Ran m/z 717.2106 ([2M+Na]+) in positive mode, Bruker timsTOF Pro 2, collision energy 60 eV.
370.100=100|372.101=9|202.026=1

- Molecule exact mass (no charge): 347.1104
- Provide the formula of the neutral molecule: C17H18FN3O2S
- Give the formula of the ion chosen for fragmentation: C34H36F2N6NaO4S2+
